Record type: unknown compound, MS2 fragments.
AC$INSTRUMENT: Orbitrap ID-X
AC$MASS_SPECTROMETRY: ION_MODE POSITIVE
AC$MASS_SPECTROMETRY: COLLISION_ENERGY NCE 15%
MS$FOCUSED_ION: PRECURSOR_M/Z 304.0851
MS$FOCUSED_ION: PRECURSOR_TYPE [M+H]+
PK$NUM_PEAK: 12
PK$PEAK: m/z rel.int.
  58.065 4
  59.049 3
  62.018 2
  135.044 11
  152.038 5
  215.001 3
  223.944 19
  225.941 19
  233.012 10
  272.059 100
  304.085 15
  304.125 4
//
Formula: C12H17NO6S
Smiles: COCCN(C)S(=O)(=O)c1ccc(C(=O)O)cc1OC
